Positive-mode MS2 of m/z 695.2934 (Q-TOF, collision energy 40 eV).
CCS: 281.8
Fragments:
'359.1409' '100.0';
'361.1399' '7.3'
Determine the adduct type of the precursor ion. [2M+Na]+. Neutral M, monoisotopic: 336.1508. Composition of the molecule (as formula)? C17H24N2O3S.
